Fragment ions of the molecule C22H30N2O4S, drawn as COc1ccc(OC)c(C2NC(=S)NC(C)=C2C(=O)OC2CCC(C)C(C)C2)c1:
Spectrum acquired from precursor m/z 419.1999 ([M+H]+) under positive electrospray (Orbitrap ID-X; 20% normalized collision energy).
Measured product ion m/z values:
233.081   100 C13H13O4+
419.199   37 C22H31N2O4S+
171.022   23 C6H7N2O2S+
250.107   19 C13H16NO4+
309.090   19 C14H17N2O4S+
291.080   8 C14H15N2O3S+
208.043   8 C10H10NO2S+
360.216   5 C21H30NO4+
232.097   5 C13H14NO3+
292.064   3 C14H14NO4S+
111.117   3 C8H15+
281.132   3 C14H21N2O2S+
69.070   3 C5H9+
166.086   2 C9H12NO2+
